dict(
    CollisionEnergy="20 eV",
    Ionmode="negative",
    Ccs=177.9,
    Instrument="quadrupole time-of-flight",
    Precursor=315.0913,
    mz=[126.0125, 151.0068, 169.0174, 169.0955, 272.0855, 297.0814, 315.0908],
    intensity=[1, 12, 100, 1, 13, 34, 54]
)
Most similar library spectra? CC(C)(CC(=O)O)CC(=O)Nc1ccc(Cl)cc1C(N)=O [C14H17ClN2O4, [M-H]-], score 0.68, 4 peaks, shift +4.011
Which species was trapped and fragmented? [M-H]-
Which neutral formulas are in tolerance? C17H17ClN2O2 (+2.3 ppm), C7H15ClF2N8O2 (+3.5 ppm), C14H21Cl2F3 (+4.2 ppm), C14H18ClF5 (-9.9 ppm); 60 CHNOPSFCl formulas within 10 ppm
What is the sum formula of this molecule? C17H17ClN2O2
What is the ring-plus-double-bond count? 10
SMILES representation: Cc1ccc(CCC(=O)Nc2ccc(Cl)cc2C(N)=O)cc1
